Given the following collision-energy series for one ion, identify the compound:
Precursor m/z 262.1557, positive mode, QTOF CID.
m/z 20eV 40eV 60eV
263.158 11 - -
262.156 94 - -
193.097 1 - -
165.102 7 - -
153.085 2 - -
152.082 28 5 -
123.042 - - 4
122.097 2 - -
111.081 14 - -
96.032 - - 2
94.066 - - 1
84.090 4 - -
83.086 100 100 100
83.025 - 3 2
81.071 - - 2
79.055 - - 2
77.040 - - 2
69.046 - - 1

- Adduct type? [M+H]+
- What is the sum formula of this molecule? C14H19N3O2
- Annotated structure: n1c(-c2coc(CCC)n2)noc1C1CCCCC1
